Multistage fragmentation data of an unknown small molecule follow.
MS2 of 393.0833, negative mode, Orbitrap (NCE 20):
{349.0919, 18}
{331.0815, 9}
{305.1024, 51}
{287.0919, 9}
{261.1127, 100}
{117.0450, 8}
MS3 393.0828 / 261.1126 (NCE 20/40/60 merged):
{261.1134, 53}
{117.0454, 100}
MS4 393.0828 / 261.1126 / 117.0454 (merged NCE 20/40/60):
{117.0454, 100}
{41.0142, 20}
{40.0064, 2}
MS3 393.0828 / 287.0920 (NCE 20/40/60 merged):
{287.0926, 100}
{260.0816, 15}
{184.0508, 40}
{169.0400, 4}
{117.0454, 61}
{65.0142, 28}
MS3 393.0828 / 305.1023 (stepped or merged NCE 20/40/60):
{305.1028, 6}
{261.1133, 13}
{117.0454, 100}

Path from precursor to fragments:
C19H13N4O6-, minus C3O6 gives C16H13N4-
C19H13N4O6-, minus C2H2O5 gives C17H11N4O-
C19H13N4O6-, minus C2O4 gives C17H13N4O2-
adduct	[M-H]-
formula	C19H14N4O6
smiles	O=C(O)c1cc(Nc2ccccc2C(=O)O)nc(Nc2ccccc2C(=O)O)n1
